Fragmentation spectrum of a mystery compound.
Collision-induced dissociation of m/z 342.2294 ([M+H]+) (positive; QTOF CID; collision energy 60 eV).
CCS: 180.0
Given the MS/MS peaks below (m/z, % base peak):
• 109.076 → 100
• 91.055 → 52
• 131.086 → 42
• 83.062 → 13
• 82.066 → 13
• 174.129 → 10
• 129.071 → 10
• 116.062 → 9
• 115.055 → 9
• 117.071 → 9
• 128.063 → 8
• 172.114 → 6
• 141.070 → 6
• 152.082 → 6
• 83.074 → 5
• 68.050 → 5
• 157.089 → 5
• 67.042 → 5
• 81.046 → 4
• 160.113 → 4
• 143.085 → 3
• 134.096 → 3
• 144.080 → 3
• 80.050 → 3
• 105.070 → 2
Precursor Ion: C19H28N5O+
Diagnostic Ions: 91.055 = benzyl/tropylium
Formula: C19H27N5O
Rdbe: 9
Groups: tertiary amine; urea; benzene ring; pyrrolidine; pyrazole
Smiles: c1cccc(C2CN(C)CC2CNC(=O)NC(C)c2ccnn2C)c1
Name: rac-1-[1-(1-methyl-1H-pyrazol-5-yl)ethyl]-3-{[(3R,4R)-1-methyl-4-phenylpyrrolidin-3-yl]methyl}urea
